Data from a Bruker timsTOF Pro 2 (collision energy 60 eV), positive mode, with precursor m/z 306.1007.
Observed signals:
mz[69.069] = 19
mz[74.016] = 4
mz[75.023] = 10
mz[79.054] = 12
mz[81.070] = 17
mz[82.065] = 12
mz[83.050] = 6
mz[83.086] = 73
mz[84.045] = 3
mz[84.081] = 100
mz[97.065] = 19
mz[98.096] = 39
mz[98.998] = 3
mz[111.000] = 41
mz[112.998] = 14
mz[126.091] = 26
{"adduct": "[M+H]+", "formula": "C15H16ClN3O2", "fragments": "111.000 C6H4Cl+, 84.081 C5H10N+, 83.086 C6H11+", "smiles": "CC1CCN(C(=O)c2nc(-c3cccc(Cl)c3)no2)CC1", "name": "1-[3-(3-chlorophenyl)-1,2,4-oxadiazole-5-carbonyl]-4-methylpiperidine"}
